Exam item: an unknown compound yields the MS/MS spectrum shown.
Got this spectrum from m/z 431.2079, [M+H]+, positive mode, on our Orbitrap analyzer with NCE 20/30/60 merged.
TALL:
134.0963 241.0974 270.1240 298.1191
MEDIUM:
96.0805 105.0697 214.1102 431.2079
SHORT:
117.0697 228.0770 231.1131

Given [M+H]+, one obtains M = 431.2079 - 1.0073 = 430.2006 Da.
5 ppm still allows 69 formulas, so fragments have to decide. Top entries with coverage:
C16H28FN8O3P +0.1 ppm, 100%
C25H26N4O3 +0.3 ppm, 100%
C18H26N10OS -1.3 ppm, 100%
C19H32Cl2N6O -2.0 ppm, 100%
C22H27FN4O4 -2.3 ppm, 100%
Coverage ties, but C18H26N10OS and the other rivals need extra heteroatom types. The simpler C25H26N4O3 is right (+0.3 ppm; RDBE 15).
Which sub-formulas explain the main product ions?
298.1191 C16H16N3O3+, loss of C9H11N
270.1240 C15H16N3O2+, loss of C10H11NO
241.0974 C14H13N2O2+, loss of C11H14N2O
214.1102 C13H14N2O+, loss of C12H13N2O2
134.0963 C9H12N+, loss of C16H15N3O3
117.0697 C9H9+, loss of C16H18N4O3
105.0697 C8H9+, loss of C17H18N4O3
Solution: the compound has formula C25H26N4O3 and SMILES O=C(NCC(=O)N1CCc2ccccc2C1)c1ccc2c(=O)n3c(nc2c1)CCCCC3.
